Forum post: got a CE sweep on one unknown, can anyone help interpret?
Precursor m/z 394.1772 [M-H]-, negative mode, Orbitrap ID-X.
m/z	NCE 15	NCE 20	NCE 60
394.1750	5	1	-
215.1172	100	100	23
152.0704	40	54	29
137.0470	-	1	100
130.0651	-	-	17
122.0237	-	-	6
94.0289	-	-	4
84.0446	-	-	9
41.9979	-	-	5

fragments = 137.0470 C7H7NO2-; 130.0651 C9H8N-
formula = C22H25N3O4
smiles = COc1cc(NC(=O)Nc2ccc3c(c2)CCCN3C(=O)C2CC2)cc(OC)c1
